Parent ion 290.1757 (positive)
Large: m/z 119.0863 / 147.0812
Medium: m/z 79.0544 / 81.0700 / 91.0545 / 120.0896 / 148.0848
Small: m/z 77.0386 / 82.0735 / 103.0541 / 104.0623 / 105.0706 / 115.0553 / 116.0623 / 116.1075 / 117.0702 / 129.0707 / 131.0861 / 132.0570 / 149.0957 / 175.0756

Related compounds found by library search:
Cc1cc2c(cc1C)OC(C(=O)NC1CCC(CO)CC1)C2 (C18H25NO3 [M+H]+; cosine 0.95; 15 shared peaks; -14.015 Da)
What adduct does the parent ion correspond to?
[M+H]+
Which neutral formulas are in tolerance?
C14H24FNO4 (-1.8 ppm), C17H23NO3 (+2.2 ppm), C15H20FN5 (-6.4 ppm), C12H23F4NO2 (+6.7 ppm); 11 CHNOPSFCl formulas within 10 ppm
Which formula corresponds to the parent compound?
C17H23NO3
Elemental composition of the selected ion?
C17H24NO3+
Enter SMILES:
Cc1cc2c(cc1C)OC(C(=O)NCCC1CCCO1)C2
Instrument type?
Bruker timsTOF Pro 2
Collision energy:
40 eV
Collision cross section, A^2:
173.8
